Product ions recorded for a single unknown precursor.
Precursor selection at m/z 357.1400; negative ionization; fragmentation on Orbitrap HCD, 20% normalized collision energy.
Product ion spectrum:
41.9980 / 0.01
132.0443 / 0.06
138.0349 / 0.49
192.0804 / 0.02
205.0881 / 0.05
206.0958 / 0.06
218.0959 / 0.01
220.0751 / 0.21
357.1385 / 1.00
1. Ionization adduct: [M-H]-
2. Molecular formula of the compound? C23H19FN2O
3. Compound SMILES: c1cc(C(=O)NCC(c2ccccc2)c2c[nH]c3ccccc23)ccc1F
